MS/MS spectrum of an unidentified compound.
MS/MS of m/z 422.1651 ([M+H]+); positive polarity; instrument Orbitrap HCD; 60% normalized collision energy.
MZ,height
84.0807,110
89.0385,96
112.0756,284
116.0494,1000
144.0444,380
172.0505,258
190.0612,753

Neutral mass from [M+H]+: 422.1651 - 1.0073 = 421.1578 Da.
Tolerance 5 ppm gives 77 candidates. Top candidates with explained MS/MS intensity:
C13H25FN9O2PS +1.1 ppm, 100%
C16H22F3N5O5 +1.2 ppm, 91%
C19H24FN5O3S -1.3 ppm, 100%
C22H23N5O2S +1.4 ppm, 100%
C21H25ClFN3O3 +2.3 ppm, 100%
Equal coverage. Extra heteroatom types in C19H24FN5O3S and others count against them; C22H23N5O2S stands (+1.4 ppm, RDBE 14).
Fragment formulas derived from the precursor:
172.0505 C9H6N3O+, loss of C13H18N2OS
144.0444 C9H6NO+, loss of C13H18N4OS
116.0494 C8H6N+, loss of C14H18N4O2S
112.0756 C6H10NO+, loss of C16H14N4OS
84.0807 C5H10N+, loss of C17H14N4O2S; tetrahydropyridinium (piperidine type)
Portions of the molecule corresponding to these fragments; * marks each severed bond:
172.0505 *C(=O)c1cc(-c2ccncc2)n[nH]1
84.0807 *C1CCN(*)CC1
On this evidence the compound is N-[3-(METHYLSULFANYL)PHENYL]-1-[5-(PYRIDIN-4-YL)-1H-PYRAZOLE-3-CARBONYL]PIPERIDINE-4-CARBOXAMIDE (C22H23N5O2S), SMILES CSc1cccc(NC(=O)C2CCN(C(=O)c3cc(-c4ccncc4)n[nH]3)CC2)c1.
